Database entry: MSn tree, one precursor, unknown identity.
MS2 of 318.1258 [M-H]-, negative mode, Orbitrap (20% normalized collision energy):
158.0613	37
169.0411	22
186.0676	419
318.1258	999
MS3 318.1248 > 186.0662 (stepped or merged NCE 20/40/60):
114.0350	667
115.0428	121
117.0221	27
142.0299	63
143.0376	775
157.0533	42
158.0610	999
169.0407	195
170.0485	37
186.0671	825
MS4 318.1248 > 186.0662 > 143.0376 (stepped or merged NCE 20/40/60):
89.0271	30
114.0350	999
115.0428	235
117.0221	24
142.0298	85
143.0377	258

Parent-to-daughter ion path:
C19H16N3O2- -(C9H8O)-> C10H8N3O- -(CH3N2)-> C9H5NO-
From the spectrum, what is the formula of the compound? C19H17N3O2. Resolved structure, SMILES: O=C(CCc1ccccc1)NN=Cc1ccc2cccc(O)c2n1. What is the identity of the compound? N'-((8-Hydroxy-2-quinolinyl)methylene)-3-phenylpropanohydrazide.
